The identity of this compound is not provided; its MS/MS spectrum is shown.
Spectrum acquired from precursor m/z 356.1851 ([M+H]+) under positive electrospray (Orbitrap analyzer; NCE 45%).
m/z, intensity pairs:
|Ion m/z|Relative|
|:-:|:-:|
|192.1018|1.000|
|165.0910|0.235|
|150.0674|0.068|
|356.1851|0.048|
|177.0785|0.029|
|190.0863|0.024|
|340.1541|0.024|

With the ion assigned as [M+H]+, the free molecule has mass 356.1851 - 1.0073 = 355.1778.
23 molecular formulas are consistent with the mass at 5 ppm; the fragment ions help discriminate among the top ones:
C16H26ClN5O2 +0.9 ppm, 100%
C21H25NO4 -1.5 ppm, 100%
C14H25N7O2S -3.4 ppm, 100%
Rather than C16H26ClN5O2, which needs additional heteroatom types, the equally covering C21H25NO4 is selected (-1.5 ppm, RDBE 10).
Fragment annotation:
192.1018 C11H14NO2+, loss of C10H12O2
165.0910 C10H13O2+, loss of C11H13NO2
150.0674 C9H10O2+, loss of C12H16NO2
Here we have D-Tetrahydropalmatine, C21H25NO4, whose SMILES is COc1cc2c(cc1OC)C1Cc3ccc(OC)c(OC)c3CN1CC2.
How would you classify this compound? Protoberberine alkaloids and derivatives
Reported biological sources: Corydalis cava, Stephania venosa, among others
